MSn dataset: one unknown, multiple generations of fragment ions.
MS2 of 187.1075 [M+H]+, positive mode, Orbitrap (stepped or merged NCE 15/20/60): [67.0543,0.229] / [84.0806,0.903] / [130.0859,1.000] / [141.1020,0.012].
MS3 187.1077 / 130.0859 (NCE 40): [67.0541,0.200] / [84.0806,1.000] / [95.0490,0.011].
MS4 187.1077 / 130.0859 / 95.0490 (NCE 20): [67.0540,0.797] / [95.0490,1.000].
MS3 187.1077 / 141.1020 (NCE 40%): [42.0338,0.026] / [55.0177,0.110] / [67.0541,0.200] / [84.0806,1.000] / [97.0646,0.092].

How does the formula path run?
C8H15N2O3+, minus C2H3NO gives C6H12NO2+, minus H5NO gives C6H7O+
C8H15N2O3+, minus CH2O2 gives C7H13N2O+
Formula	C8H14N2O3
Smiles	C1CCC(NC(=O)NC)(C(=O)O)C1
